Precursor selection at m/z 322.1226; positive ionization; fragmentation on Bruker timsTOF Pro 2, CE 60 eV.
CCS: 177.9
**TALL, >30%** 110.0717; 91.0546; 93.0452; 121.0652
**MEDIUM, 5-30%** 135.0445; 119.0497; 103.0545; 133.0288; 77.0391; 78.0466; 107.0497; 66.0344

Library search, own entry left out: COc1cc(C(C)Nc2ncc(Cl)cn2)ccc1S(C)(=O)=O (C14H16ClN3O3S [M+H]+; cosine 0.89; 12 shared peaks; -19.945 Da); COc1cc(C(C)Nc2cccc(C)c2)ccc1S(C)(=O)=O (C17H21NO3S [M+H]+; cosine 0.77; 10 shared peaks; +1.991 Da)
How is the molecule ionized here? [M+H]+
Which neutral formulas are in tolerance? C15H19N3O3S (+1.9 ppm), C14H21ClFNO4 (+3.1 ppm), C12H17F2N3O5 (+5.3 ppm); 51 CHNOPSFCl formulas within 10 ppm
Deduce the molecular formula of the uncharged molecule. C15H19N3O3S
Are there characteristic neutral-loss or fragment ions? 91.0546 = benzyl/tropylium; 77.0391 = phenyl
Functional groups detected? sulfone, methoxy, benzene ring, pyrimidine
What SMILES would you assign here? COc1cc(C(C)Nc2nccc(C)n2)ccc1S(C)(=O)=O
